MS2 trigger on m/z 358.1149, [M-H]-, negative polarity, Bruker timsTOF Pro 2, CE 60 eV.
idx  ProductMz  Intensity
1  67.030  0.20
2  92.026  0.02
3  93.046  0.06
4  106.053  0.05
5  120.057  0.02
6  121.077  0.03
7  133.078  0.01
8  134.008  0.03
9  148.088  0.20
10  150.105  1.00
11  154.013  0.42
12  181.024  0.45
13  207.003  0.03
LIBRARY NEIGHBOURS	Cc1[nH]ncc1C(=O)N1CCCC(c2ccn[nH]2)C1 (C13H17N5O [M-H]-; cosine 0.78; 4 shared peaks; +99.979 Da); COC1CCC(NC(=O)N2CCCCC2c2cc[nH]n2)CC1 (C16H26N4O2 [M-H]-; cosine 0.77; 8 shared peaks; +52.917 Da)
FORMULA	C17H18FN5OS
NAME	N-(5-fluoro-6-methyl-1,3-benzothiazol-2-yl)-2-(1H-pyrazol-3-yl)piperidine-1-carboxamide
SMILES	Cc1cc2sc(NC(=O)N3CCCCC3c3cc[nH]n3)nc2cc1F
